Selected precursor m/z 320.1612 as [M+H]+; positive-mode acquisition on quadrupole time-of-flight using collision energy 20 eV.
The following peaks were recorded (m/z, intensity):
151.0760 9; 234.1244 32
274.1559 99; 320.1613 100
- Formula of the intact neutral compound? C16H21N3O4
- Best-matching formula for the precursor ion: C16H22N3O4+
- What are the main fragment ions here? 274.1559 C15H20N3O2+; 234.1244 C12H16N3O2+; 151.0760 C9H11O2+
- Canonical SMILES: CCc1cc(C(=O)Nc2cnn(C(C)(C)C(=O)O)c2)oc1CC
- Name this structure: 2-[4-(4,5-diethylfuran-2-amido)-1H-pyrazol-1-yl]-2-methylpropanoic acid
